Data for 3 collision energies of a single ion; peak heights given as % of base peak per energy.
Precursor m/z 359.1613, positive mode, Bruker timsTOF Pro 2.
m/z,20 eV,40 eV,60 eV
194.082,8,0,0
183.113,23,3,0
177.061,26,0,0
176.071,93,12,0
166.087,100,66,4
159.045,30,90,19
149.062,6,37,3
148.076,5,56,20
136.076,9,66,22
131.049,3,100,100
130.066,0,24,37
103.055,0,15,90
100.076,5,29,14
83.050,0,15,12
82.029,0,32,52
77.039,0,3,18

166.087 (C9H12NO2+) dominates at low energy and 131.049 (C9H7O+) at high energy.
- Which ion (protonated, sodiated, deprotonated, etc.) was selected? [M+H]+
- Note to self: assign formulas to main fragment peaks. 183.113 C9H15N2O2+, 176.071 C10H10NO2+, 166.087 C9H12NO2+, 159.045 C10H7O2+, 149.062 C9H9O2+, 148.076 C9H10NO+, 136.076 C8H10NO+, 131.049 C9H7O+
- What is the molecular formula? C19H22N2O5
- Translate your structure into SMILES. Cc1cc(C2(NC(=O)CCc3ccccc3C(=O)O)CCOCC2)on1
- Identity: 2-(2-{[4-(3-methyl-1,2-oxazol-5-yl)oxan-4-yl]carbamoyl}ethyl)benzoic acid
